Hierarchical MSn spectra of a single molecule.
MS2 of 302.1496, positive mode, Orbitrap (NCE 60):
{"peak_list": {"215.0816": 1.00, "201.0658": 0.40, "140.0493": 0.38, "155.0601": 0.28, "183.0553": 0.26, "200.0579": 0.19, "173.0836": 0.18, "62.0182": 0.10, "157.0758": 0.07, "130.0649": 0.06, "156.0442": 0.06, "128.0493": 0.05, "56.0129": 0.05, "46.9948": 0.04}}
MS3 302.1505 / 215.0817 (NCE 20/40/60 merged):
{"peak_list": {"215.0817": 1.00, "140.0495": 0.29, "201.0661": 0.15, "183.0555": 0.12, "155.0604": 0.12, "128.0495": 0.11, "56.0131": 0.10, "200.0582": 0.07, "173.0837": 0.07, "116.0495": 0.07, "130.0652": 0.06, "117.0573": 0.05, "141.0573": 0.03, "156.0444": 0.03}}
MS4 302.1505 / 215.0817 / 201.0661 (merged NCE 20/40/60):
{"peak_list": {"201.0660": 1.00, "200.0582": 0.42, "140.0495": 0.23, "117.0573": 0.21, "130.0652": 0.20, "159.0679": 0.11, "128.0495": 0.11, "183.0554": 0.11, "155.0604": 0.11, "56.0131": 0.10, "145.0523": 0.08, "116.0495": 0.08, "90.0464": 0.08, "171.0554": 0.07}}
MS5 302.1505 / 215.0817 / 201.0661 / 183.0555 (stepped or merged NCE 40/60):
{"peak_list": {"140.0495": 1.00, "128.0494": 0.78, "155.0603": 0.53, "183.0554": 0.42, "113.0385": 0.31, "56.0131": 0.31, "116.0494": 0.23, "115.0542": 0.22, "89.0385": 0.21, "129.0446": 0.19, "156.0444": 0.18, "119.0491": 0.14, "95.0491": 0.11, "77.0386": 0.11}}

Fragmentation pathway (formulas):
C16H20N3O3+, minus C4H9NO gives C12H11N2O2+, minus CH2 gives C11H9N2O2+, minus H2O gives C11H7N2O+
Question: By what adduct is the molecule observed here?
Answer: [M+H]+
Question: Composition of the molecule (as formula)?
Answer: C16H19N3O3
Question: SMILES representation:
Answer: C1COCCN1C(=O)NCc1cc(OC)nc2ccccc12
